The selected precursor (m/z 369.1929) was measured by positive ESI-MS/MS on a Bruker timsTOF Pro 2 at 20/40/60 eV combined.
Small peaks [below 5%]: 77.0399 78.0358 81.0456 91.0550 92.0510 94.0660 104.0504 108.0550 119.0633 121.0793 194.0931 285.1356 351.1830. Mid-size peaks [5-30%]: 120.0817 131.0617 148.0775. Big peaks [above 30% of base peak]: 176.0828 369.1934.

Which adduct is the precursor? [M+H]+. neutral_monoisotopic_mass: 368.1848. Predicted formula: C20H24N4O3. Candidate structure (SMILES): O=C(Nc1cccc(OCC2CCCO2)c1)c1ccc(N2CCCC2)nn1. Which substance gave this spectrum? N-{3-[(oxolan-2-yl)methoxy]phenyl}-6-(pyrrolidin-1-yl)pyridazine-3-carboxamide.
